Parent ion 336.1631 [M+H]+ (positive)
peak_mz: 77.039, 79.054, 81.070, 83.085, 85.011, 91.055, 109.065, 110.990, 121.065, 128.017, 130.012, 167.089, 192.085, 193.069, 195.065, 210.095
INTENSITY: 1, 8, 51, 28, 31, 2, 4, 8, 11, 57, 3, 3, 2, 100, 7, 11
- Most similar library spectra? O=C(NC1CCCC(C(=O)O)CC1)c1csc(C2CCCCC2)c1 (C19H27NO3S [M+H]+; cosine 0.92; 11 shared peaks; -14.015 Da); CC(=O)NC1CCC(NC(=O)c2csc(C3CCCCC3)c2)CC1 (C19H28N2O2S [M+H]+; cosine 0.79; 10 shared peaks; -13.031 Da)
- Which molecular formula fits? C18H25NO3S
- Peak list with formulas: 193.069 C11H13OS+; 128.017 C5H6NOS+; 81.070 C6H9+
- Present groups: carboxylic acid; amide; thiophene
- Translate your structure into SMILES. O=C(NC1CCC(C(=O)O)CC1)c1csc(C2CCCCC2)c1
- Which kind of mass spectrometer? Bruker timsTOF Pro 2
- CE: 40 eV
- Collision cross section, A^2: 193.0
